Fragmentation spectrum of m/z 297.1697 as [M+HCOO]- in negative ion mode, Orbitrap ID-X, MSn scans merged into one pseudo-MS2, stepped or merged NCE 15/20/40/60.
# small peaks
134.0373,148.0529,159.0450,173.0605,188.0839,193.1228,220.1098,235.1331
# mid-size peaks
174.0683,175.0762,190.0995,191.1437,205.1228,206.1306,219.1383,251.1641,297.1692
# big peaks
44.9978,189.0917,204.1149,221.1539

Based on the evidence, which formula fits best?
C15H24O3
Best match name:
9alpha,11-Dihydroxydrim-7-en-6-one
Q: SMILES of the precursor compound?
C1(C)(C)CCCC2(C)C1C(=O)C=C(C)C2(O)CO
